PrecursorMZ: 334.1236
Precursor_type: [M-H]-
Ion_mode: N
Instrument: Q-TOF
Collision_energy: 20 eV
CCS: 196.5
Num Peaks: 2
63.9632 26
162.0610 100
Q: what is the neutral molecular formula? C16H21N3O3S
What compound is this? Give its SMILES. CC1CCS(=O)(=O)CCN1C(=O)NCCc1cccc(C#N)c1
Name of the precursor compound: N-[2-(3-cyanophenyl)ethyl]-5-methyl-1,1-dioxo-1lambda6,4-thiazepane-4-carboxamide
